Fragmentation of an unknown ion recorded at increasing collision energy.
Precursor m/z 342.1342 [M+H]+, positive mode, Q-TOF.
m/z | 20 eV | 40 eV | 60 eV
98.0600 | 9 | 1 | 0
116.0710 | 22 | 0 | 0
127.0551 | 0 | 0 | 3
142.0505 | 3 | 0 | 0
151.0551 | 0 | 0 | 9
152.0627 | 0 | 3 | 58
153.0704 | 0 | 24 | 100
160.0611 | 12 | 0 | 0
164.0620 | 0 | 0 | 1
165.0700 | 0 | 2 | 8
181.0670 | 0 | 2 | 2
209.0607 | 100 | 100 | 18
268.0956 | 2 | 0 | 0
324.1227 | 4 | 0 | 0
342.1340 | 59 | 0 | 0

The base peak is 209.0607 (C14H9O2+) when the collision energy is low and 153.0704 (C12H9+) when it is high.
Determine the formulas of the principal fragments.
209.0607 C14H9O2+, 160.0611 C6H10NO4+, 153.0704 C12H9+, 152.0627 C12H8+, 116.0710 C5H10NO2+
Formula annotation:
C19H19NO5
Best-matching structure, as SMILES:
Cc1c(C(=O)N2CC(O)C(O)C(O)C2)oc2c1ccc1ccccc12
